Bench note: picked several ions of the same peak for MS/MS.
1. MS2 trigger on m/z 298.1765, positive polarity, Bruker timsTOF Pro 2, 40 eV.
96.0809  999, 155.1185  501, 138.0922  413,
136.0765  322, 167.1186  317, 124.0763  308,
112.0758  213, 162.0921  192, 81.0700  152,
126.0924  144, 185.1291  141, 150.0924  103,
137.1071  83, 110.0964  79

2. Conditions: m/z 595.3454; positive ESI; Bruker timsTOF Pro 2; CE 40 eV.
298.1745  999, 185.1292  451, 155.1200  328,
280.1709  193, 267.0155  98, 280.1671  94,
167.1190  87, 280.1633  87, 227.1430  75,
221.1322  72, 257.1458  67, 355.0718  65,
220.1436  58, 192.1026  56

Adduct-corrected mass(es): 297.1692 from 298.1765 as [M+H]+; 297.1691 from 595.3454 as [2M+H]+.
Q: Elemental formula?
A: C14H23N3O4
Q: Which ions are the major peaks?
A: from the [M+H]+ precursor, 167.1186 C9H15N2O+, 155.1185 C8H15N2O+, 138.0922 C8H12NO+, 136.0765 C8H10NO+, 96.0809 C6H10N+
Q: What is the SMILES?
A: CNC(=O)CC1(O)CCCN(C(=O)C2CN(C(C)=O)C2)C1
